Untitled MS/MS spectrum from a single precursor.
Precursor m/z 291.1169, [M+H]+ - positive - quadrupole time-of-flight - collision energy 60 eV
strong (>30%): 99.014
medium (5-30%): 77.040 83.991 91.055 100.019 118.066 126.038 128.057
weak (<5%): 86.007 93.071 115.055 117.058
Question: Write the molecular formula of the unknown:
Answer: C15H18N2O2S
Question: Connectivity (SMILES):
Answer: CCCc1ncc(C(=O)NCc2ccccc2CO)s1
